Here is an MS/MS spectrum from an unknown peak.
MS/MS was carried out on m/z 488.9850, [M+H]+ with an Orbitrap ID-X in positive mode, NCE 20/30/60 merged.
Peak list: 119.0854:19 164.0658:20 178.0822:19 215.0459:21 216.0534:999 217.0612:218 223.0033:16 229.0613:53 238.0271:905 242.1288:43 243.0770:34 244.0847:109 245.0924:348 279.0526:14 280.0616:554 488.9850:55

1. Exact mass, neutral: 487.9767
2. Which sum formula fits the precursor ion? C19H16Cl3N2O5S+
3. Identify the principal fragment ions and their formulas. 245.0924 C13H13N2O3+; 244.0847 C13H12N2O3+; 238.0271 C11H9ClNO3+; 217.0612 C11H9N2O3+; 216.0534 C11H8N2O3+
4. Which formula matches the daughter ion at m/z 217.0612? C11H9N2O3+
5. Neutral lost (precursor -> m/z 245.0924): C6H3Cl3O2S
6. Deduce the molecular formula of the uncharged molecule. C19H15Cl3N2O5S
7. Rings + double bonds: 12
8. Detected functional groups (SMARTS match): carboxylic acid; aniline nitrogen; sulfonamide; benzene ring; piperazine; furan; aryl chloride
9. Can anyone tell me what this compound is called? Vonafexor
10. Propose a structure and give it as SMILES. O=C(O)c1cc2c(Cl)c(N3CCN(S(=O)(=O)c4c(Cl)cccc4Cl)CC3)ccc2o1
